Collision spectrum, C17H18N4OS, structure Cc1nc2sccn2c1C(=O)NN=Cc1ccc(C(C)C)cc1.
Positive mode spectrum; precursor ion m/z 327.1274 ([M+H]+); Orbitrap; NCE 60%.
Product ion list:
Tall, > 30 %	139.0320 [C6H7N2S+]
Medium, 5–30 %	138.0243 [C6H6N2S+] 137.0164 [C6H5N2S+] 95.0600 125.0164 [C5H5N2S+] 164.0274 [C7H6N3S+]
Short, ≤ 5 %	181.0302 [C7H7N3OS+] 180.0224 [C7H6N3OS+] 84.9977 152.0273 [C6H6N3S+] 182.0380 [C7H8N3OS+] 154.0191 165.0114 [C7H5N2OS+] 111.0007 112.0211
